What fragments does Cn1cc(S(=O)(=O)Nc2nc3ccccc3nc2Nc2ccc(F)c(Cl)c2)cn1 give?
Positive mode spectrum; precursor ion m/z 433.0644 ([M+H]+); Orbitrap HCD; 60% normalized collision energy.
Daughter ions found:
Major [> 30 %] at m/z 252.0803,287.0493 [C14H9ClFN4+].
Moderate [5–30 %] at m/z 251.0725 [C14H8FN4+],144.0551,145.0066 [C4H5N2O2S+],286.0417.
Minor [≤ 5 %] at m/z 83.0599 [C4H7N2+],253.0876,288.0567,271.0305.
